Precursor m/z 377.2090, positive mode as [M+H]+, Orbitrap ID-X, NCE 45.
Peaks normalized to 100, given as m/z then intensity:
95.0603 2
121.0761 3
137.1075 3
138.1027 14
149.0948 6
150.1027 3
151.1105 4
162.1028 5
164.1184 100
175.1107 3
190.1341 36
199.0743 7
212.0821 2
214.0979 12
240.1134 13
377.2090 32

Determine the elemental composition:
C21H24N6O
rdbe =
13
In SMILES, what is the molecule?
c1ccccc1-c1n[nH]c(=O)cc1N1CCN(c2ccnc(C(C)C)n2)CC1
